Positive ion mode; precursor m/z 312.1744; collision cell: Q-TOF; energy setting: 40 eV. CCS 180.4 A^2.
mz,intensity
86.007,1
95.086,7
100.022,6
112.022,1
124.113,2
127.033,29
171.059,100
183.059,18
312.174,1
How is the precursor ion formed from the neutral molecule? [M+H]+. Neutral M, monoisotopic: 311.1667. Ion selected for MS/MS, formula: C15H26N3O2S+. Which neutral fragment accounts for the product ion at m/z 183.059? C7H15NO. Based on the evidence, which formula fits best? C15H25N3O2S. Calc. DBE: 5. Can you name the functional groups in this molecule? alcohol; secondary amine; aniline nitrogen; morpholine; thiazole. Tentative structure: OC1(CNCc2cnc(N3CCOCC3)s2)CCCCC1.
